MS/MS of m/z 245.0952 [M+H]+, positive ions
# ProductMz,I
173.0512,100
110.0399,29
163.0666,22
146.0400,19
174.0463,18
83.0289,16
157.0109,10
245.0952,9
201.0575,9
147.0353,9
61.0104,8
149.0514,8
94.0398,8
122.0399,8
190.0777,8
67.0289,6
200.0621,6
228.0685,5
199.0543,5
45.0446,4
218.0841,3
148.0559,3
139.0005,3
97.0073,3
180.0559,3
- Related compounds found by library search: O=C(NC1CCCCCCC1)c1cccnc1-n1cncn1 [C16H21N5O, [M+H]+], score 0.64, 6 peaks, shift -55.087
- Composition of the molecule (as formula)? C11H9FN6
- Fragment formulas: 228.0685 C11H7FN5+, 110.0399 C6H5FN+
- Superclass/class: Pyrazolo3,4-dpyrimidines
- What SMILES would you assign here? c1nc(N)c2c(Nc3ccc(F)cc3)[nH]nc2n1
- Which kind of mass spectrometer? Orbitrap ID-X
- Collision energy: NCE 60
